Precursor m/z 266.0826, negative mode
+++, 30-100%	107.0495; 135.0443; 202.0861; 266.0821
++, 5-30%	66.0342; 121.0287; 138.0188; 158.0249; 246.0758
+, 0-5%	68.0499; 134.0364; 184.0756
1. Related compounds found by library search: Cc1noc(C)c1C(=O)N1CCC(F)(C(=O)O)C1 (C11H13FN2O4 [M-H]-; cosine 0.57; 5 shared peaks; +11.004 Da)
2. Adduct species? [M-H]-
3. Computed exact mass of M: 267.0907
4. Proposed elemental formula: C13H14FNO4
5. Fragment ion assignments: 202.0861 C12H12NO2-, 135.0443 C8H7O2-, 107.0495 C7H7O-
6. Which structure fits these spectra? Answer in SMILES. O=C(O)C1CC(F)CN1C(=O)OCc1ccccc1
7. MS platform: Orbitrap ID-X
8. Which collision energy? NCE 20
